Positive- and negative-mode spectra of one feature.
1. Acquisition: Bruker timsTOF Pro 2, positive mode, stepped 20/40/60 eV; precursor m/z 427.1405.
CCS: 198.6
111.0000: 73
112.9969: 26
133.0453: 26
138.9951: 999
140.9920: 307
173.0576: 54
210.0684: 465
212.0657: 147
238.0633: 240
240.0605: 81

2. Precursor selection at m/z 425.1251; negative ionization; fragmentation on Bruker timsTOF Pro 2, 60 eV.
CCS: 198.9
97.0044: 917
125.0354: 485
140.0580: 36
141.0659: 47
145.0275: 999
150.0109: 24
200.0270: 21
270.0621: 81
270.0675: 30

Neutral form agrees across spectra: 426.1332 from 427.1405 as [M+H]+; 426.1324 from 425.1251 as [M-H]-.
Question: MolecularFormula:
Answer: C21H22ClF3N2O2
Question: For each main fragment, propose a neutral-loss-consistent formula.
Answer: from the [M+H]+ precursor, 238.0633 C12H13ClNO2+; 210.0684 C11H13ClNO+; 173.0576 C9H8F3+; 138.9951 C7H4ClO+
Question: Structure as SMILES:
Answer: CC(NC(=O)C(NC(=O)c1ccccc1Cl)C(C)C)c1cccc(C(F)(F)F)c1
